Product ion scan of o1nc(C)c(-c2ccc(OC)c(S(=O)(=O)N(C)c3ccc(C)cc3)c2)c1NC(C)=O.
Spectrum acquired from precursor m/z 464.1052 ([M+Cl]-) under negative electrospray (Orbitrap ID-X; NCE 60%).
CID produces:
123.0082 14; 130.0654 14; 131.0372 26; 158.0605 17; 173.0714 14; 201.0661 17; 204.0297 31; 215.0818 85; 243.0766 100; 275.0611 15
